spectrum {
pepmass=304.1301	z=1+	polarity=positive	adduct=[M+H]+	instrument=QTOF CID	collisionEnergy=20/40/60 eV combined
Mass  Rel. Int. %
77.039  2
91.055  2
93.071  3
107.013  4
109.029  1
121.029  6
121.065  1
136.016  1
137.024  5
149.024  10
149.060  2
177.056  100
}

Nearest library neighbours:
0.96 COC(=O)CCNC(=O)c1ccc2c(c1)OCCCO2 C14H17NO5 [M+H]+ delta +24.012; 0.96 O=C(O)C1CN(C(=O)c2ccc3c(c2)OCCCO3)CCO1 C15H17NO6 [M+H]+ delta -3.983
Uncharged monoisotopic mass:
303.1219
Which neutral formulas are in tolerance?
C8H23ClN5O3P (+0.4 ppm), C7H19ClFN7O3 (+2.1 ppm), C12H24ClF2NOS (-2.3 ppm), C15H17N3O4 (+3.0 ppm), C13H22FN3S2 (-3.6 ppm); 36 CHNOPSFCl formulas within 10 ppm
What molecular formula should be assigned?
C15H17N3O4
In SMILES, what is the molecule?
Cc1nc(CN(C)C(=O)c2ccc3c(c2)OCCCO3)no1
